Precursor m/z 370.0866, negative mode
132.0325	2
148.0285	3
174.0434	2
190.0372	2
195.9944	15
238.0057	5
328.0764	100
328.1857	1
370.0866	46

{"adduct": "[M-H]-", "candidate_formulas": "C18H17N3O4S (-0.3 ppm), C16H19F2N3OS2 (+0.3 ppm), C10H16ClF6N5O (-2.4 ppm), C15H24ClF2NOS2 (-4.6 ppm); 123 CHNOPSFCl formulas within 10 ppm", "formula": "C18H17N3O4S", "fragments": "328.0764 C16H14N3O3S-, 238.0057 C12H4N3OS-, 195.9944 C7H4N2O3S-", "rdbe": "12", "smiles": "c1cc(S(=O)(=O)N2CCCc3ccccc32)cc2c1NC(=O)CC(=O)N2", "instrument": "Bruker timsTOF Pro 2", "collision_energy": "20 eV", "ccs": "184.0"}
